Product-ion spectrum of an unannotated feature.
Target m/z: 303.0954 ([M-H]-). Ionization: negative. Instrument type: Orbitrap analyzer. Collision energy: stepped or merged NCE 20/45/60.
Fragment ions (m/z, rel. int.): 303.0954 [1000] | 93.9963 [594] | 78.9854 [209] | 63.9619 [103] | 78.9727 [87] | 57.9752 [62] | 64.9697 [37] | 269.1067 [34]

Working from [M-H]-: M = 303.0954 + 1.0073 = 304.1027 Da.
5 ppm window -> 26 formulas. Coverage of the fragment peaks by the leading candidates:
C11H20N4O2S2 -0.3 ppm, 100%
C10H22ClFN2O3S +1.0 ppm, 100%
C8H18F2N4O4S +3.3 ppm, 100%
C13H21ClN2O2S +4.8 ppm, 100%
Candidate C11H20N4O2S2 preferred (-0.3 ppm, RDBE 4); candidates such as C8H18F2N4O4S achieve the same coverage only with more heteroatom kinds.
Peak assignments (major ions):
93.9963 CH4NO2S-, loss of C10H15N3S
78.9854 CH3O2S-, loss of C10H16N4S
78.9727 HNO2S-, loss of C11H18N3S
63.9619 O2S-, loss of C11H19N4S
57.9752 CNS-, loss of C10H19N3O2S
Interpreted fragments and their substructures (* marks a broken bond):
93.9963 *NS(C)(=O)=O
78.9854 *S(C)(=O)=O
78.9727 *NS(*)(=O)=O
The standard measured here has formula C11H20N4O2S2 and structure CC(C)c1nsc(CN2CCC(NS(C)(=O)=O)C2)n1.
